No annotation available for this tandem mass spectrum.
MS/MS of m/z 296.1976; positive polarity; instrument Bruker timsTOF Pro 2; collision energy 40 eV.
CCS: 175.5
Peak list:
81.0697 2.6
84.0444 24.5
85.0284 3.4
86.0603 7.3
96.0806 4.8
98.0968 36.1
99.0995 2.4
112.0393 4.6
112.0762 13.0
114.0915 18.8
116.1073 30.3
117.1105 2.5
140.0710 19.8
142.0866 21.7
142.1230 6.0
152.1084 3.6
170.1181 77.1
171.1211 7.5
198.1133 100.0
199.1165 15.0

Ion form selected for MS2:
[M+H]+
What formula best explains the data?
C15H25N3O3
Annotated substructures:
amide, morpholine
Structure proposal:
CC1CN(C(=O)CCc2nc(C(C)(C)C)no2)CC(C)O1
Which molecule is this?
3-(3-tert-butyl-1,2,4-oxadiazol-5-yl)-1-(2,6-dimethylmorpholin-4-yl)propan-1-one
